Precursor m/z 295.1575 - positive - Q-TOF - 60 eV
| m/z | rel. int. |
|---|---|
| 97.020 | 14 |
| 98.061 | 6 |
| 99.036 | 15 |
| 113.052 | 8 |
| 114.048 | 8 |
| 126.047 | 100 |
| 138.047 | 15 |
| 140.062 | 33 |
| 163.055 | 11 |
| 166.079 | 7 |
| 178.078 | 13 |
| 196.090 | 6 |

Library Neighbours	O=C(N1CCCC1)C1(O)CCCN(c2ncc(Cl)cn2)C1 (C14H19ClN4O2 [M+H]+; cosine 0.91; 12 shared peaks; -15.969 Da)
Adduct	[M+H]+
Formula	C14H19FN4O2
Fragments	140.062 C6H7FN3+; 138.047 C6H5FN3+; 126.047 C5H5FN3+; 99.036 C4H4FN2+; 97.020 C4H2FN2+
Smiles	O=C(N1CCCC1)C1(O)CCCN(c2ncc(F)cn2)C1
